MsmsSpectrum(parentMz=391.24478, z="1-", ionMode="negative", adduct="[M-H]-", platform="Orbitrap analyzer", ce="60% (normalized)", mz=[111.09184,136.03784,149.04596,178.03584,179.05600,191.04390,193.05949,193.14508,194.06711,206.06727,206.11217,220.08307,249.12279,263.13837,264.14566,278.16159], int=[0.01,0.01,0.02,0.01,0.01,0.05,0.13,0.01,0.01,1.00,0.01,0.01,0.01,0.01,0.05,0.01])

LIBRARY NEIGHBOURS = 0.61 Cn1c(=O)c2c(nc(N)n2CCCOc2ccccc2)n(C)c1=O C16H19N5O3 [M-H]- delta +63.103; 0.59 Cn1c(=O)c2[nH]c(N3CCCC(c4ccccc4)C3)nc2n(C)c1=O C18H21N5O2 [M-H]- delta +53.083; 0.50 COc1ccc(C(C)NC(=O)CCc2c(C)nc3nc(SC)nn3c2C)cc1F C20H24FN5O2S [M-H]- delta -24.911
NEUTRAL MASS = 392.2536
CANDIDATE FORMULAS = C14H33ClN10O (-1.7 ppm), C19H40N2O2S2 (-2.7 ppm), C19H37FN2O3S (+3.0 ppm), C19H32N6O3 (-3.9 ppm); 20 CHNOPSFCl formulas within 5 ppm
FORMULA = C19H32N6O3
PRECURSOR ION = C19H31N6O3-
CLASS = Purines and purine derivatives
SMILES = CC(C)CCNC(=O)Cn1c(NCCC(C)C)nc2c1c(=O)n(C)c(=O)n2C
